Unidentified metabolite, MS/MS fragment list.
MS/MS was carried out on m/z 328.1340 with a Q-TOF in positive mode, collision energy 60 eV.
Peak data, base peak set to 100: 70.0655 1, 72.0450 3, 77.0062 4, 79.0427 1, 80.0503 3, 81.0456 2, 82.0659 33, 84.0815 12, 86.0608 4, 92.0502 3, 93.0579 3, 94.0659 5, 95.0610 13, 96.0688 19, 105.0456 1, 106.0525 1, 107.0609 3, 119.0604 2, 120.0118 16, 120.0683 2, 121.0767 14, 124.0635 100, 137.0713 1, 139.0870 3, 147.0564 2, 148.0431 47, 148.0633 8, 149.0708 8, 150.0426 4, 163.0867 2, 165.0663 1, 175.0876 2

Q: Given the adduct [M+H]+, what is the neutral mass? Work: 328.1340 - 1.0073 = 327.1267 Da.
Note: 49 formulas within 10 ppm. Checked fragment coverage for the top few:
C12H18FN7OS -3.2 ppm, 100%
C12H15F2N7O2 +3.7 ppm, 100%
C14H21N3O4S +4.4 ppm, 100%
Both C14H21N3O4S and C12H15F2N7O2 account for the product ions equally. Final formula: C14H21N3O4S (+4.4 ppm, RDBE 6).
The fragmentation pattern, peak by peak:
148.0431 C5H10NO2S+, loss of C9H12N2O2
124.0635 C6H8N2O+, loss of C8H14NO3S
121.0767 C7H9N2+, loss of C7H13NO4S
120.0118 C3H6NO2S+, loss of C11H16N2O2
96.0688 C5H8N2+, loss of C9H14NO4S
95.0610 C5H7N2+, loss of C9H15NO4S
82.0659 C5H8N+, loss of C9H14N2O4S
Our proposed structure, CN1CCS(=O)(=O)CC1CC(=O)Nc1cc(C)cnc1OC, matches the formula C14H21N3O4S.
